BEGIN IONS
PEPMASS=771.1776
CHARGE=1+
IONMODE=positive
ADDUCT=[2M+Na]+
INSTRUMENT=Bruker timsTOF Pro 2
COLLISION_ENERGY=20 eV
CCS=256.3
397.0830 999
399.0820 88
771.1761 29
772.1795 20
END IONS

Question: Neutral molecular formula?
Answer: C18H18N2O5S
Question: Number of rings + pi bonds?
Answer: 11
